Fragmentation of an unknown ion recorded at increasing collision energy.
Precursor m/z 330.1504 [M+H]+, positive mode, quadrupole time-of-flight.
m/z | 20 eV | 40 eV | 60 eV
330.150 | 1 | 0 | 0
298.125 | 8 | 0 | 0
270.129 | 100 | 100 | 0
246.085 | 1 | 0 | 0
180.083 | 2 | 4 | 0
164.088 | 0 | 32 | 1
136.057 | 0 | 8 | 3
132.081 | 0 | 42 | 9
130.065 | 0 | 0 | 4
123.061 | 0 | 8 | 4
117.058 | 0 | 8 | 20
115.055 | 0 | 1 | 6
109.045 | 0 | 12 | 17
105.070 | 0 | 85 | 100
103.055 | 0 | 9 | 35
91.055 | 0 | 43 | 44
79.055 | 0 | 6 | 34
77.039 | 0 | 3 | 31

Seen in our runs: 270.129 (C17H17FNO+) tops the low-energy scan, 105.070 (C8H9+) tops the high-energy scan.
Formula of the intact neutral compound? C19H20FNO3. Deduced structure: COC(C(=O)N1CCOC(c2cccc(F)c2)C1)c1ccccc1.
